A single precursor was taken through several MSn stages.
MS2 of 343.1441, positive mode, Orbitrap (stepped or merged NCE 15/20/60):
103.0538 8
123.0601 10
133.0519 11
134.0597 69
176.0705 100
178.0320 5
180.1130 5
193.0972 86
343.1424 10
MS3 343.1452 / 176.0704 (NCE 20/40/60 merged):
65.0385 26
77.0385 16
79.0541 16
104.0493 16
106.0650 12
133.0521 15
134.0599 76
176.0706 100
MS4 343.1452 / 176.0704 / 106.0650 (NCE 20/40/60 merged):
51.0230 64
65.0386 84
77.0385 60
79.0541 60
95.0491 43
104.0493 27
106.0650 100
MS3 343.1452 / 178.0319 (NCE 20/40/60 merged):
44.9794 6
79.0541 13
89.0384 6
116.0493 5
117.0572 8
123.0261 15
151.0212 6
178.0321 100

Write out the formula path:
C19H20FN2O3+, minus C9H10FNO gives C10H10NO2+, minus C3H2O2 gives C7H8N+
1. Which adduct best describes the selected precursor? [M+H]+
2. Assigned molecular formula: C19H19FN2O3
3. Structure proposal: Cc1noc(C)c1-c1ccc(CNC(=O)CCc2ccccc2F)o1
